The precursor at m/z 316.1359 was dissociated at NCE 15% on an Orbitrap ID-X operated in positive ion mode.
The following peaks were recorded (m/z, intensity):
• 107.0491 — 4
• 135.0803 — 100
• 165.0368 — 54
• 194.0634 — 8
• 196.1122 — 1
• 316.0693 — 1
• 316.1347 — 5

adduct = [M+H]+
formula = C18H21NO2S
smiles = CCOc1ccc(CNC(=O)c2cc3c(s2)CCCC3)cc1
